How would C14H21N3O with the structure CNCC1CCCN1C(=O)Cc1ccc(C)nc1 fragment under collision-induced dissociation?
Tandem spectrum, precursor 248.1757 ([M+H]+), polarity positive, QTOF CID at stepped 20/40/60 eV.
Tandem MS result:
abundant, over 30%: 217.134 [C13H17N2O+], 134.060 [C8H8NO+], 115.123 [C6H15N2+], 106.065 [C7H8N+], 84.081 [C5H10N+]
less abundant, 5 to 30%: 248.176 [C14H22N3O+], 79.055 [C6H7+], 77.039 [C6H5+]
